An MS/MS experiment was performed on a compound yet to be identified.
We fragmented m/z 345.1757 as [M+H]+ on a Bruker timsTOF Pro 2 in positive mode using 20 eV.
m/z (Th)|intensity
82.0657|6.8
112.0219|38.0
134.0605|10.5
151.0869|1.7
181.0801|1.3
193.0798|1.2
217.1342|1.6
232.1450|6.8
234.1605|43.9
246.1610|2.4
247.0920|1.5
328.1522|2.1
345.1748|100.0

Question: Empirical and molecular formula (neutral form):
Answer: C18H24N4OS
Question: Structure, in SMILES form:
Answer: Cc1ncsc1CN(CC1CCNC1)C(=O)c1ccc(CN)cc1
